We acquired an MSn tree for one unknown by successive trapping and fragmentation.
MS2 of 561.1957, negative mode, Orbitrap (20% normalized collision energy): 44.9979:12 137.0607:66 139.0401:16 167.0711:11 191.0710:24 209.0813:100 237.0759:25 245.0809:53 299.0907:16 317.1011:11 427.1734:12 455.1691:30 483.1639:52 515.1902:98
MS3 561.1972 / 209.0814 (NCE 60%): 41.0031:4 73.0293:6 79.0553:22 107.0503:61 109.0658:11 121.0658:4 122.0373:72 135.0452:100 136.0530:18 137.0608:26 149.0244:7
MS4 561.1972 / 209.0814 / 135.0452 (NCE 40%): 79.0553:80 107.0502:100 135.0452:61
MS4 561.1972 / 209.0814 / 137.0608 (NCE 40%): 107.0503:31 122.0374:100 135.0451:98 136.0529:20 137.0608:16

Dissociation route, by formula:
C28H33O12-, minus C17H20O8 gives C11H13O4-, minus C3H6O2 gives C8H7O2-
C28H33O12-, minus C17H20O8 gives C11H13O4-, minus C3H4O2 gives C8H9O2-
In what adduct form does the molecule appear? [M+HCOO]-. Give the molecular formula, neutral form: C27H32O10. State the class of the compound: Eicosanoids. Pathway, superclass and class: Terpenoids > Triterpenoids. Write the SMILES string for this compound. COC(=O)C(O)C1C2(C)CC3(O)C(C(=O)C2O)C24OC25CC(=O)OC(c2ccoc2)C5(C)CCC4C13C.
